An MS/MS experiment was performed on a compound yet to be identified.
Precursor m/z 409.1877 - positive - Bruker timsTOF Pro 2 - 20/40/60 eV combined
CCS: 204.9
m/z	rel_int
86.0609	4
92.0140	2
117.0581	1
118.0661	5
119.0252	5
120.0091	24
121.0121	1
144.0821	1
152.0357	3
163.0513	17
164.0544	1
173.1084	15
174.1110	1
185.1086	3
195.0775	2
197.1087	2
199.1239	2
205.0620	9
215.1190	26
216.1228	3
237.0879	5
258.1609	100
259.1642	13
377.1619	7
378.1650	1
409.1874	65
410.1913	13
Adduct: [M+H]+
Formula: C22H24N4O4
Smiles: COC(=O)c1ccc(C(=O)N2CCOCC2c2c(C)nn(-c3ccccc3)c2C)[nH]1
Name: methyl 5-[3-(3,5-dimethyl-1-phenyl-1H-pyrazol-4-yl)morpholine-4-carbonyl]-1H-pyrrole-2-carboxylate
